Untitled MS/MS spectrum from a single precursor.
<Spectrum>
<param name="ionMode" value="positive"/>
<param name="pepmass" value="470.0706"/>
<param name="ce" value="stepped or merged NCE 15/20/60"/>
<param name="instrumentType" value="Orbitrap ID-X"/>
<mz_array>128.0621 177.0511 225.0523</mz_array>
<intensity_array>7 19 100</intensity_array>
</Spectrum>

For [M+H]+ the neutral molecule weighs 470.0706 - 1.0073 = 469.0633.
Of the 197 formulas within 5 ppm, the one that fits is C21H18F3NO4S2 (+0.8 ppm, RDBE 12).
Taking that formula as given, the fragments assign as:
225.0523 C12H8F3O+, loss of C9H11NO3S2
177.0511 C11H7F2+, loss of C10H12FNO4S2
128.0621 C10H8+, loss of C11H11F3NO4S2
Suggested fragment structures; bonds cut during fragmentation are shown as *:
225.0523 *Cc1ccc(-c2cccc(C(F)(F)F)c2)o1
Output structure O=C(c1cccs1)N(Cc1ccc(-c2cccc(C(F)(F)F)c2)o1)C1CCS(=O)(=O)C1, formula C21H18F3NO4S2.
